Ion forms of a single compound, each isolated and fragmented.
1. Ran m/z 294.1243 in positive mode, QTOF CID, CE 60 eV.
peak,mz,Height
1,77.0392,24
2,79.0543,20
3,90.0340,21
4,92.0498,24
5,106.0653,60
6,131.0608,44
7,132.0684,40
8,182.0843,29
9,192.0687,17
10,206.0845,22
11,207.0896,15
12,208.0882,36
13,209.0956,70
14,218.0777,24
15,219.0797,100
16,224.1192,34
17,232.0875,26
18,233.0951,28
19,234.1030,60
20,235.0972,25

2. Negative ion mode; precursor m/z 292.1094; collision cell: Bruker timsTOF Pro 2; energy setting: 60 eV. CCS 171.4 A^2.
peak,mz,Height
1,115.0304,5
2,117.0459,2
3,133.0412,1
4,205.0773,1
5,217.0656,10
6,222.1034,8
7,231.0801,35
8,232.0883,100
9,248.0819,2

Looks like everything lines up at 293.1170 from 294.1243 as [M+H]+; 293.1167 from 292.1094 as [M-H]- neutral.
formula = C17H15N3O2
fragments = from the [M+H]+ precursor, 234.1030 C15H12N3+; 224.1192 C14H14N3+; 208.0882 C13H10N3+; 131.0608 C8H7N2+; 106.0653 C7H8N+
name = N-[2-(3-hydroxyquinoxalin-2-yl)-6-methylphenyl]acetamide
smiles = CC(=O)Nc1c(C)cccc1-c1nc2ccccc2nc1O
